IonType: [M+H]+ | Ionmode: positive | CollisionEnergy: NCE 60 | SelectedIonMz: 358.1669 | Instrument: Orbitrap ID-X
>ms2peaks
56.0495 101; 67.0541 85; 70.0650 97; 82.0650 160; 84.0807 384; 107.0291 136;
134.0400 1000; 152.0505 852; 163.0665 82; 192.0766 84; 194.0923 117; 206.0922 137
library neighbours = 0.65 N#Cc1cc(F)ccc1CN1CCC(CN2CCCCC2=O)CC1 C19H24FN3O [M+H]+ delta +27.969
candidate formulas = C18H20FN5O2 (-1.3 ppm), C15H26F3NO3S (+3.0 ppm), C13H29ClN3O4P (+3.4 ppm); 28 CHNOPSFCl formulas within 5 ppm
formula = C18H20FN5O2
smiles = Cn1c(=O)cc(N2CCCC(N)C2)n(Cc2cc(F)ccc2C#N)c1=O
name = Trelagliptin
